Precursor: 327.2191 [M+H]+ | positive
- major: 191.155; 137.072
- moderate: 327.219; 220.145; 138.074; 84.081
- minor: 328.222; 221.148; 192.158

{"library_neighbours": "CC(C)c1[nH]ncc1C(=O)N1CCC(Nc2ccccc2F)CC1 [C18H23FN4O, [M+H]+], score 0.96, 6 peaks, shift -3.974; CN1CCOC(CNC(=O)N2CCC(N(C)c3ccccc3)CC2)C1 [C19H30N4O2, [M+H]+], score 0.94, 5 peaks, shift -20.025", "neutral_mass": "326.2107", "candidate_formulas": "C19H26N4O (+3.6 ppm), C14H32FN2O3P (-5.0 ppm), C16H30N4OS (-6.8 ppm); 18 CHNOPSFCl formulas within 10 ppm", "formula": "C19H26N4O", "precursor_ion": "C19H27N4O+", "diagnostic_ions": "84.081 = tetrahydropyridinium (piperidine type)", "smiles": "c1ccc(NC2CCN(C(=O)c3cn[nH]c3C(C)C)CC2)cc1C", "instrument": "Bruker timsTOF Pro 2", "collision_energy": "20 eV"}
